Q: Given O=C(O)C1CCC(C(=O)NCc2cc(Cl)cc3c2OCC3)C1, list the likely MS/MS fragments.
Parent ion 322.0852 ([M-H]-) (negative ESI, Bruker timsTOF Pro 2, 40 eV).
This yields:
high [above 30% of base peak]: 156.066 [C7H10NO3-]	112.076 [C6H10NO-]	138.056 [C7H8NO2-]
mid [5-30%]: 182.038 [C9H9ClNO-]	153.011 [C8H6ClO-]	236.048 [C12H11ClNO2-]	278.096 [C15H17ClNO2-]
low [below 5%]: 95.050 [C6H7O-]	322.085 [C16H17ClNO4-]	206.037 [C11H9ClNO-]	248.085 [C14H15ClNO-]
CCS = 173.1
